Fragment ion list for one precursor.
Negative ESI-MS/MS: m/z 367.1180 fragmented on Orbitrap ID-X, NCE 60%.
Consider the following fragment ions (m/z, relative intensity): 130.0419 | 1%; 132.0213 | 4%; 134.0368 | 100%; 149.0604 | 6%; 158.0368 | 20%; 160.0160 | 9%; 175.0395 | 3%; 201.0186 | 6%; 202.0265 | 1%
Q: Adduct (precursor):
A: [M-H]-
Q: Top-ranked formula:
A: C21H20O6
Q: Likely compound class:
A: Diarylheptanoids / Linear diarylheptanoids
Q: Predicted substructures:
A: ketone, phenol, methoxy, benzene ring
Q: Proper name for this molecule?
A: curcumin
Q: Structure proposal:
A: COc1cc(C=CC(=O)CC(=O)C=Cc2ccc(O)c(OC)c2)ccc1O
Q: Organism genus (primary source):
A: Curcuma
